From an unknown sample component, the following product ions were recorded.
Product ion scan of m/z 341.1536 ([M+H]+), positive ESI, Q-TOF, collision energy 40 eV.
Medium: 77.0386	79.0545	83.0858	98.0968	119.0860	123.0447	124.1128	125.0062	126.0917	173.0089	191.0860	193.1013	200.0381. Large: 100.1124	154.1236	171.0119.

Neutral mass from [M+H]+: 341.1536 - 1.0073 = 340.1463 Da.
Searched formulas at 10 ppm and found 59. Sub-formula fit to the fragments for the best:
C16H22ClFN4O -0.9 ppm, 85%
C14H18F2N6O2 +1.2 ppm, 93%
C16H24N2O4S +1.9 ppm, 98%
C17H17FN6O +4.5 ppm, 92%
C10H25N6O3PS +4.9 ppm, 96%
Tie-break: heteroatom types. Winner C16H24N2O4S (+1.9 ppm, RDBE 6); runner-up C10H25N6O3PS needs more element kinds.
So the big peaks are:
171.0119 C7H7O3S+, loss of C9H18N2O
154.1236 C9H16NO+, loss of C7H9NO3S
126.0917 C7H12NO+, loss of C9H13NO3S
100.1124 C6H14N+, loss of C10H11NO4S
98.0968 C6H12N+, loss of C10H13NO4S
79.0545 C6H7+, loss of C10H18N2O4S
77.0386 C6H5+, loss of C10H20N2O4S; phenyl
Candidate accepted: COc1ccccc1S(=O)(=O)NCCC(=O)N1CCCC(C)C1, C16H24N2O4S.
